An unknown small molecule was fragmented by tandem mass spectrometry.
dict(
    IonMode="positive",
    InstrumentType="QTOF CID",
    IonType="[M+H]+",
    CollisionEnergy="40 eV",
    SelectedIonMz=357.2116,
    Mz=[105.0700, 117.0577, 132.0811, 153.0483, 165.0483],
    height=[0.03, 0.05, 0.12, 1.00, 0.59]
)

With [M+H]+ as the ion type, we get M = 357.2116 - 1.0073 = 356.2043.
Formula: C20H28N4S, +2.4 ppm, RDBE 9 (one of 42 candidates at 10 ppm).
My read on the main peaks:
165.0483 C8H9N2S+, loss of C12H20N2
153.0483 C7H9N2S+, loss of C13H20N2
132.0811 C9H10N+, loss of C11H19N3S
117.0577 C8H7N+, loss of C12H22N3S
105.0700 C8H9+, loss of C12H20N4S
Fragment-to-structure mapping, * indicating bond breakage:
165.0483 *Cc1c(C)nc2sc(C)cn12
153.0483 *c1c(C)nc2sc(C)cn12
105.0700 *Cc1ccc(C*)cc1
Verdict: CCN(CC)Cc1ccc(CNCc2c(C)nc3sc(C)cn23)cc1 (formula C20H28N4S).
